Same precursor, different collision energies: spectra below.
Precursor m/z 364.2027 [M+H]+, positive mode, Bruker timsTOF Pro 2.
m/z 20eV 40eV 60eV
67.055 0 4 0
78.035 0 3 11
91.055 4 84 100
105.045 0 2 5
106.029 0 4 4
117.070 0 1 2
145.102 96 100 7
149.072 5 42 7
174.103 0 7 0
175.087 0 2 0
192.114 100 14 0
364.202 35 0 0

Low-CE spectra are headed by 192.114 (C10H14N3O+); high-CE spectra are headed by 91.055 (C7H7+).
Question: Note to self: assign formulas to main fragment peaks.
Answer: 192.114 C10H14N3O+; 149.072 C8H9N2O+; 145.102 C11H13+; 91.055 C7H7+; 78.035 C5H4N+
Question: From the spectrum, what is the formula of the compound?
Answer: C22H25N3O2
Question: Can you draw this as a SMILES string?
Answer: O=C(c1ccccn1)N1CCN(C(=O)C2(c3ccccc3)CCCC2)CC1
